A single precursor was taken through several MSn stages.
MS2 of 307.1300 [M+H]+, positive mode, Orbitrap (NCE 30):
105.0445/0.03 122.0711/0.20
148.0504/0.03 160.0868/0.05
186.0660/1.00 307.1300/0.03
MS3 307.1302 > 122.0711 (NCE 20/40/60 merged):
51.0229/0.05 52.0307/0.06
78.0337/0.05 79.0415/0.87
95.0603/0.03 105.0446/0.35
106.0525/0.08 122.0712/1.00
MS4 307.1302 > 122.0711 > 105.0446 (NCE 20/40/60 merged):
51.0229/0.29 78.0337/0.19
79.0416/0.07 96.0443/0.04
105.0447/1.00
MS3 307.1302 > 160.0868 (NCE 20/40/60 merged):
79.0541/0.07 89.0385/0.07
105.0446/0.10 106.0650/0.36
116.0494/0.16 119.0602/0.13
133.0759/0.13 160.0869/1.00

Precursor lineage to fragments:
C16H15N6O+ -(C10H7N3O)-> C6H8N3+ -(H3N)-> C6H5N2+
C16H15N6O+ -(C7H5N3O)-> C9H10N3+
Formula	C16H14N6O
Name	5-amino-1-phenyl-N'-(3-pyridinylmethylene)-1H-pyrazole-4-carbohydrazide
Smiles	n1cc(C(=O)NN=Cc2cccnc2)c(N)n1-c1ccccc1
